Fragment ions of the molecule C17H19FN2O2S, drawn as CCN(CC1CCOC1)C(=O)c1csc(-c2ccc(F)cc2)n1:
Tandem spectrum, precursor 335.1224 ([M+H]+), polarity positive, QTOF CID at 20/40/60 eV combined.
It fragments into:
Big peaks: [178.012 [C9H5FNS+] 206.007 [C10H5FNOS+] 335.123 [C17H20FN2O2S+]]
Mid-size peaks: [134.040 208.005 263.065 [C13H12FN2OS+]]
Small peaks: [112.112 [C7H14N+] 146.040 151.002 251.065 [C12H12FN2OS+]]
Collision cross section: 174.3
